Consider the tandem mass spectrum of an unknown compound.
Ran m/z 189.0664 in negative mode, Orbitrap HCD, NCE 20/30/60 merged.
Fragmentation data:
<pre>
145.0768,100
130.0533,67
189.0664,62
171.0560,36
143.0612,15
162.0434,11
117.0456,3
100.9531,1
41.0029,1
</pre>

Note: [M-H]- assumed; M = 189.0664 + 1.0073 = 190.0737 Da.
Filtering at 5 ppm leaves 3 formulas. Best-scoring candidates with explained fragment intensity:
C5H11ClN6 +1.6 ppm, 0%
C10H10N2O2 -2.9 ppm, 99%
C5H10F4N2O +3.9 ppm, 0%
m/z 145.0768 fits C9H9N2- from C10H10N2O2 but has no sub-formula in C5H11ClN6.
The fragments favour C10H10N2O2 (-2.9 ppm; RDBE 7).
Candidate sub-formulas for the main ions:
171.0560 C10H7N2O-, loss of water (H2O)
145.0768 C9H9N2-, loss of carbon dioxide (CO2)
143.0612 C9H7N2-, loss of formic acid (or H2O + CO) (CH2O2)
130.0533 C8H6N2-, loss of C2H3O2
117.0456 C7H5N2-, loss of C3H4O2
Fragment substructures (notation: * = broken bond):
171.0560 *C(=O)CCc1nc2ccccc2[nH]1
145.0768 *CCc1nc2ccccc2[nH]1
143.0612 *CCc1nc2ccccc2[nH]1
130.0533 *Cc1nc2ccccc2[nH]1
Result: Procodazole | C10H10N2O2 | O=C(O)CCc1nc2ccccc2[nH]1
Compound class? Organoheterocyclic compounds > Benzimidazoles
